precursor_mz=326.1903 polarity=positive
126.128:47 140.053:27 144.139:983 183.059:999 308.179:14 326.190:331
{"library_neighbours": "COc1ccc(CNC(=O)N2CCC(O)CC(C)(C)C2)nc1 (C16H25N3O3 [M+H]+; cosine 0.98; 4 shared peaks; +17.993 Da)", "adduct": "[M+H]+", "neutral_mass": "325.1824", "formula": "C16H27N3O2S", "name": "3-[2-(5-ethyl-1,3-thiazol-2-yl)ethyl]-1-[(2-hydroxycyclohexyl)methyl]-1-methylurea", "smiles": "CCc1cnc(CCNC(=O)N(C)CC2CCCCC2O)s1", "instrument": "Bruker timsTOF Pro 2", "collision_energy": "20 eV", "ccs": "179.4"}
